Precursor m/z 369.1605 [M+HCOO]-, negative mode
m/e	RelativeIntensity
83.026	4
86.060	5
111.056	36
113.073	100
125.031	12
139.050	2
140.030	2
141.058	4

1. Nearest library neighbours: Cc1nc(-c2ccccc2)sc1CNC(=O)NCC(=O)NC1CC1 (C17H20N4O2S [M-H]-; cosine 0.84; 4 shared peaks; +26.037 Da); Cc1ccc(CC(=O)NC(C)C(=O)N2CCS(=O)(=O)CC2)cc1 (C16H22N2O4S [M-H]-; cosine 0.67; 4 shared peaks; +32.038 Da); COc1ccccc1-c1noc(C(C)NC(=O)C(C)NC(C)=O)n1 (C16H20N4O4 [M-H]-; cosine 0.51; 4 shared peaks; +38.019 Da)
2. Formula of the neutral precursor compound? C15H24N4O2S
3. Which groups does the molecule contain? amide; urea; thiazole
4. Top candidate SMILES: CC(NC(=O)NCC(=O)NC1CC1)c1nc(C(C)(C)C)cs1
5. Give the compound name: 2-({[1-(4-tert-butyl-1,3-thiazol-2-yl)ethyl]carbamoyl}amino)-N-cyclopropylacetamide
6. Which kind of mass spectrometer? Bruker timsTOF Pro 2
7. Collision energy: 60 eV
8. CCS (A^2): 196.9
